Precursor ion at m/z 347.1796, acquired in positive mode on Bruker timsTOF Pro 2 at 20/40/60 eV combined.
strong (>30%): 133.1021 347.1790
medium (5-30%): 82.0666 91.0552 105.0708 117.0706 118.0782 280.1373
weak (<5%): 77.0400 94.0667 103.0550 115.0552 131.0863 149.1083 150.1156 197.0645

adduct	[M+H]+
formula	C19H26N2O2S
smiles	Cc1cc(C)c(C)c(S(=O)(=O)N2CCC(n3cccc3)CC2)c1C
